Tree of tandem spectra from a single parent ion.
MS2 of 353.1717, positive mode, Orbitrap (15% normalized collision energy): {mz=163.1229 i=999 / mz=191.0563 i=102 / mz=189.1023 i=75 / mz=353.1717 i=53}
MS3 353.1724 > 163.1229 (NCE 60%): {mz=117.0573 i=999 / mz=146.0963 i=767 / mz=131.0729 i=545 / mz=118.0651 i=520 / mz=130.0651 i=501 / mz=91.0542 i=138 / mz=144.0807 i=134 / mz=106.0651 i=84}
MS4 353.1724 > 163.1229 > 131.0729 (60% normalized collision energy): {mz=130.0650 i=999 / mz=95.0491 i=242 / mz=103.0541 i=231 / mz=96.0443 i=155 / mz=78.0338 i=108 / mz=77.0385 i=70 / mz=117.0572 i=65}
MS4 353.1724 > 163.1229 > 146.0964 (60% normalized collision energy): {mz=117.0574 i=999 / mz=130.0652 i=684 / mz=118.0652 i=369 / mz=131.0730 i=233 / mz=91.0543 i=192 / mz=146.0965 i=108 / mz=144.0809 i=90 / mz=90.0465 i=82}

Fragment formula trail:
C18H21N6O2+ -(C8H6N4O2)-> C10H15N2+ -(CH6N)-> C9H9N+
C18H21N6O2+ -(C8H6N4O2)-> C10H15N2+ -(H3N)-> C10H12N+
Adduct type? [M+H]+
Which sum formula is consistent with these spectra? C18H20N6O2
What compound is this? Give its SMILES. O=C(NCc1nc(-c2ccco2)n[nH]1)N1CCC(c2ccccn2)CC1
